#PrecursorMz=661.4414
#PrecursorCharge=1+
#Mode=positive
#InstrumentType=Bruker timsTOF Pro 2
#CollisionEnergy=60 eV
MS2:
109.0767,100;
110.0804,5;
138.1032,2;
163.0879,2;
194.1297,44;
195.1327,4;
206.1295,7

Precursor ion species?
[2M+H]+
Monoisotopic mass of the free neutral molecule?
330.2168
Formula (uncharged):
C17H26N6O
Peak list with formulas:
206.1295 C11H16N3O+; 194.1297 C10H16N3O+; 109.0767 C6H9N2+
Connectivity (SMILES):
Cc1n[nH]c(C)c1CNCC1CCC(=O)N(C)C1c1cnn(C)c1
